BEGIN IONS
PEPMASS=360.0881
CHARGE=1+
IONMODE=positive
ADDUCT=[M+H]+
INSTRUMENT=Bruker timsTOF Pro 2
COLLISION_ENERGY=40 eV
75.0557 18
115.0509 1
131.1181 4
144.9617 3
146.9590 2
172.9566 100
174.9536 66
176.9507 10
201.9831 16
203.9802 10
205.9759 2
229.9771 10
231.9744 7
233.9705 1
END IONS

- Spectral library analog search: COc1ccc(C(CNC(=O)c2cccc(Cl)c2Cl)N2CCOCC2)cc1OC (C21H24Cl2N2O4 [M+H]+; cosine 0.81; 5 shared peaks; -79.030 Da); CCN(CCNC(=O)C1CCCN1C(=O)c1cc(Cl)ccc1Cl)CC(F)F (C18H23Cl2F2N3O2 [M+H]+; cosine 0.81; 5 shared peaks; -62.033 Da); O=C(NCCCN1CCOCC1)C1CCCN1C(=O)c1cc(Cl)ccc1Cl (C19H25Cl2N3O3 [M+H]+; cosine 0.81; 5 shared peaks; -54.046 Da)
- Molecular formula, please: C15H19Cl2N3O3
- What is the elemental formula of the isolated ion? C15H20Cl2N3O3+
- Top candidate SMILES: CC(C)(C)NC(=O)CNC(=O)CNC(=O)c1ccc(Cl)c(Cl)c1
